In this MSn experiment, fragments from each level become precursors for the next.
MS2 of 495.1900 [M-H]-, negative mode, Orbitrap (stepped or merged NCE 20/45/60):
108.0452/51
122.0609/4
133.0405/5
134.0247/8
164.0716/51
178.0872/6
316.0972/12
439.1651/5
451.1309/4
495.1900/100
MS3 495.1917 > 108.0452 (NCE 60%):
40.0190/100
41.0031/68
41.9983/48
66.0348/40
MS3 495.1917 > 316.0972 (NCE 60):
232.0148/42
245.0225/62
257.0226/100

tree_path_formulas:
C25H28ClN6O3- -(C19H22ClN5O2)-> C6H6NO-
C25H28ClN6O3- -(C10H13NO2)-> C15H15ClN5O-
Based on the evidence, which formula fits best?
C25H29ClN6O3
Structure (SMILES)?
CCC(=O)Nc1cccc(Oc2nc(Nc3ccc(N4CCN(C)CC4)cc3OC)ncc2Cl)c1
